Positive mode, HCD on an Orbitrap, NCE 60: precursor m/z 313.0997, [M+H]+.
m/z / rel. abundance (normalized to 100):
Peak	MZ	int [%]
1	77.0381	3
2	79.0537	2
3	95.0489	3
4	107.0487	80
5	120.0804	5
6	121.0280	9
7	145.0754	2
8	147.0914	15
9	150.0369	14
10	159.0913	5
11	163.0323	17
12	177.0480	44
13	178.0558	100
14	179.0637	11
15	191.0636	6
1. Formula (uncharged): C17H16N2O2S
2. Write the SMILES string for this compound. Cc1cc2nc(SCC(=O)c3ccc(O)cc3)[nH]c2cc1C
